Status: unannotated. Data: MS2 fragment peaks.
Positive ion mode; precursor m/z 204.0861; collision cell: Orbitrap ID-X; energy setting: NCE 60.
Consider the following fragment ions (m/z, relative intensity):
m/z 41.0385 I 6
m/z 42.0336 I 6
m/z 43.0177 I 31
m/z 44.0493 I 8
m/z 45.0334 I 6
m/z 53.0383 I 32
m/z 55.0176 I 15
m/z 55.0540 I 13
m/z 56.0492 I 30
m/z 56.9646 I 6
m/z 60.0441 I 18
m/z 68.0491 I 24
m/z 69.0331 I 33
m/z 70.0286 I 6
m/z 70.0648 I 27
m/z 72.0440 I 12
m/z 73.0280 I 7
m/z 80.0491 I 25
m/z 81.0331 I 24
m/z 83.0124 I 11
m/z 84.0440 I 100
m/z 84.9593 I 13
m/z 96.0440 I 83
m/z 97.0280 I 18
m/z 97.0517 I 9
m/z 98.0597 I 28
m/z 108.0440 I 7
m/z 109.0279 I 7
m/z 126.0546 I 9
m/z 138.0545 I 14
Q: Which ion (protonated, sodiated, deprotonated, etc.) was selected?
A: [M+H-H2O]+
Q: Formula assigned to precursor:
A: C8H14NO5+
Q: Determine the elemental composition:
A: C8H15NO6
Q: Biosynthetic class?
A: Carbohydrates; Aminosugars and aminoglycosides; Aminosugars
Q: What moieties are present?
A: amide, aldehyde, alcohol
Q: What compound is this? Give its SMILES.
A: CC(=O)NC(C=O)C(O)C(O)C(O)CO
